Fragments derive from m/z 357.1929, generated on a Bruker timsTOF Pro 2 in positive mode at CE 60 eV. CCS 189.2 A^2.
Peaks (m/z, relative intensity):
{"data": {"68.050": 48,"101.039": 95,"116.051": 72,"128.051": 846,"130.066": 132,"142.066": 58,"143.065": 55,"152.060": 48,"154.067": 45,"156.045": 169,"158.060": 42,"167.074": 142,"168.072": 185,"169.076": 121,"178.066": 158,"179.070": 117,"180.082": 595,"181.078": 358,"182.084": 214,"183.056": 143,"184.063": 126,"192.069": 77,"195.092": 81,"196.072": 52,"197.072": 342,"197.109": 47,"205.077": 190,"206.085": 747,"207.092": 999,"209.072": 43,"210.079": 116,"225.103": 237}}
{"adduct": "[M+H]+", "formula": "C19H24N4O3", "smiles": "CCOC(=O)NCCNC(=O)c1cc2ccccc2nc1N1CCCC1"}
